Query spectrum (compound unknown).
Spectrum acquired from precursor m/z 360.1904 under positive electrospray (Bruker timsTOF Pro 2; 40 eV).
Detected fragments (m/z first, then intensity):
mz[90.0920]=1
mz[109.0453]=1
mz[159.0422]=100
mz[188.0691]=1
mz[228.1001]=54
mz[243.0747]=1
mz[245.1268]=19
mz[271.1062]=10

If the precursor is [M+H]+, then M = 360.1904 - 1.0073 = 359.1831 Da.
Formula: C17H24F3N3O2, +3.0 ppm, RDBE 6 (one of 48 candidates at 10 ppm).
Consistent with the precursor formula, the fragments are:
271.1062 C13H14F3N2O+, loss of C4H11NO
245.1268 C12H16F3N2+, loss of C5H9NO2
228.1001 C12H13F3N+, loss of C5H12N2O2
159.0422 C8H6F3+, loss of C9H19N3O2
Proposed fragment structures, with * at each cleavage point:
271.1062 *C(=O)NC1CCN(Cc2ccc(C(F)(F)F)cc2)C1
245.1268 *NC1CCN(Cc2ccc(C(F)(F)F)cc2)C1
228.1001 *C1CCN(Cc2ccc(C(F)(F)F)cc2)C1
159.0422 *Cc1ccc(C(F)(F)F)cc1
Taken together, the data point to CCC(CO)NC(=O)NC1CCN(Cc2ccc(C(F)(F)F)cc2)C1 (C17H24F3N3O2).
